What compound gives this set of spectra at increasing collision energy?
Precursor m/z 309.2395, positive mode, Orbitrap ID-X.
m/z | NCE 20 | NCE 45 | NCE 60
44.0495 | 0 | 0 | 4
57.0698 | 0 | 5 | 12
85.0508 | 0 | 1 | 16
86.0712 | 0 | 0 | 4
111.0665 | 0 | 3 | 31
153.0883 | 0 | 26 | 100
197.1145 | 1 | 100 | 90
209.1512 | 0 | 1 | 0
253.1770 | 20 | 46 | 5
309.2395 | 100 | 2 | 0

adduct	[M+H]+
formula	C15H28N6O
smiles	CCC(C)Nc1nc(NC(C)(C)C)nc(N2CCOCC2)n1
